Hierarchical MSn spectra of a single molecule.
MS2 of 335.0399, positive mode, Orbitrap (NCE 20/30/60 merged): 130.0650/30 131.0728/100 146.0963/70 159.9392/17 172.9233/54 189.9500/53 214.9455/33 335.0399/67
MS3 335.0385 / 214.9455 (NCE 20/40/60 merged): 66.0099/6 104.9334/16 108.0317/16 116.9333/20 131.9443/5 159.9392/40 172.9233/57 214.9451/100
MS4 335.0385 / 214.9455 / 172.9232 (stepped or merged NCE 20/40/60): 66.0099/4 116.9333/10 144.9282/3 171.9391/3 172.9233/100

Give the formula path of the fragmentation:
C15H16BrN2O2+, minus C9H12 gives C6H4BrN2O2+, minus CH2N2 gives C5H2BrO2+
Adduct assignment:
[M+H]+
Proposed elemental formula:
C15H15BrN2O2
Identify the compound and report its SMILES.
Cc1cc(C)c(C=NNC(=O)c2ccc(Br)o2)c(C)c1
Name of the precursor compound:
5-bromo-N'-(mesitylmethylene)-2-furohydrazide
